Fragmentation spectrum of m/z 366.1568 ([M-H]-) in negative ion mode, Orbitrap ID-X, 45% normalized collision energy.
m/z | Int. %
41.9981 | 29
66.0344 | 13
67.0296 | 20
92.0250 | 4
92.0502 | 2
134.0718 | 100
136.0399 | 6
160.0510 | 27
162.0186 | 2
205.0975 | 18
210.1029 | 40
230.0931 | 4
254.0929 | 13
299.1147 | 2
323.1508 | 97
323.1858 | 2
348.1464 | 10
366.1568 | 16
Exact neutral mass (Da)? 367.1644
Can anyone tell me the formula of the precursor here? C19H20N5O3-
Annotate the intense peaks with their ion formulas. 323.1508 C18H19N4O2-, 210.1029 C13H12N3-, 134.0718 C7H8N3-
What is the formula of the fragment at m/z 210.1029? C13H12N3-
What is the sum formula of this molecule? C19H21N5O3
What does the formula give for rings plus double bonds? 12
Canonical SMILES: Nc1nc(C2CC2)ncc1C(=O)Nc1cccc(C(=O)N2CCOCC2)c1
Compound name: 4-amino-2-cyclopropyl-N-[3-(morpholine-4-carbonyl)phenyl]pyrimidine-5-carboxamide
